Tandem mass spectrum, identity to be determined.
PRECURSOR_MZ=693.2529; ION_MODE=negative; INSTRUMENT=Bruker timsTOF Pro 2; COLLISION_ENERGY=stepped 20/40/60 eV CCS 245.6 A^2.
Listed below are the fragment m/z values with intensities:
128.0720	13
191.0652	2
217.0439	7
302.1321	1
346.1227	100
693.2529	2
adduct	[2M-H]-
neutral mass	347.1304
fragments	217.0439 C11H9N2OS-; 128.0720 C6H10NO2-
formula	C17H21N3O3S
smiles	Cc1nc(SCC(=O)N2CCC(C(=O)O)CC2)c(C#N)c(C)c1C
